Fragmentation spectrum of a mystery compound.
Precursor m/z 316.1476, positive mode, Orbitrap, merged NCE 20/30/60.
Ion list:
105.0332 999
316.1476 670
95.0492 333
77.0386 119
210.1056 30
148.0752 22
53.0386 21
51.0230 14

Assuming [M+H]+, subtracting the adduct gives 316.1476 - 1.0073 = 315.1403 Da for the neutral.
Of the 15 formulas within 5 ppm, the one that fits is C17H21N3OS (-0.7 ppm, RDBE 9).
Fragment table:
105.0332 C7H5O+, loss of C10H17N3S; benzoyl
77.0386 C6H5+, loss of C11H17N3OS; phenyl
Parts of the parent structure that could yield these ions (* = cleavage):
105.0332 *C(=O)c1ccccc1
77.0386 *c1ccccc1
Compound: 1-benzoyl-4-[5-(propan-2-yl)-1,3-thiazol-2-yl]piperazine. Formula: C17H21N3OS. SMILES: CC(C)c1cnc(N2CCN(C(=O)c3ccccc3)CC2)s1.
